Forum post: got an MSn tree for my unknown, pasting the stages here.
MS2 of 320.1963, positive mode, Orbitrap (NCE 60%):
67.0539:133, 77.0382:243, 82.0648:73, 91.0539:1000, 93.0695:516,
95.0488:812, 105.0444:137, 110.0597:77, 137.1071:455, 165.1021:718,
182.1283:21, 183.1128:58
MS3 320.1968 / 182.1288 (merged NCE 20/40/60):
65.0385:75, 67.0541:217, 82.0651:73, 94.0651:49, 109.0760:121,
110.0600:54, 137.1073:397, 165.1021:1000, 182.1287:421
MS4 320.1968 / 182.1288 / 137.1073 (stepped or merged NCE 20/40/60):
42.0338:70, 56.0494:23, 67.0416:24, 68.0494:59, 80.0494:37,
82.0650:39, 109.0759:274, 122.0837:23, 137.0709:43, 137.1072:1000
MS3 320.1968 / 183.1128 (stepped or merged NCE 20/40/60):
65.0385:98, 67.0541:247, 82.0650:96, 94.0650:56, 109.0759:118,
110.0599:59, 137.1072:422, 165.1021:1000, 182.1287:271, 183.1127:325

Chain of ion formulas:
C17H26N3O3+, minus C8H10O2 gives C9H16N3O+, minus CH3NO gives C8H13N2+
Adduct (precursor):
[M+H]+
Give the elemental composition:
C17H25N3O3
Predicted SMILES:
CCc1n[nH]c(=O)c(CNC(=O)C2CC23CCOCC3)c1CC
